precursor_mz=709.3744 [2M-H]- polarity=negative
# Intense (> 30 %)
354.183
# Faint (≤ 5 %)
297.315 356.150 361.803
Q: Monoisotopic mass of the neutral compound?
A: 355.1896
Q: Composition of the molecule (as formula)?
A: C20H25N3O3
Q: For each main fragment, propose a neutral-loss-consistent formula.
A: 354.183 C20H24N3O3-
Q: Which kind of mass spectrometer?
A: Bruker timsTOF Pro 2
Q: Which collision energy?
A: 20/40/60 eV combined
Q: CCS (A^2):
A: 270.3
